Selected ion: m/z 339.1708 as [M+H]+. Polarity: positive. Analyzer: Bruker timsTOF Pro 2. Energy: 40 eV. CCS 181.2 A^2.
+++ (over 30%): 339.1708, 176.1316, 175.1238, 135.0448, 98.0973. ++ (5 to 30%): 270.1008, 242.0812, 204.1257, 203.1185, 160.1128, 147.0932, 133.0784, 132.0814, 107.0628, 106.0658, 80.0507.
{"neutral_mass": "338.1630", "formula": "C20H22N2O3", "fragments": "176.1316 C11H16N2+; 175.1238 C11H15N2+; 160.1128 C11H14N+; 135.0448 C8H7O2+; 107.0628 C6H7N2+; 106.0658 C7H8N+; 98.0973 C6H12N+; 80.0507 C5H6N+", "smiles": "O=C(Cc1ccc2c(c1)OCO2)N1CCCCCC1c1ccncc1"}
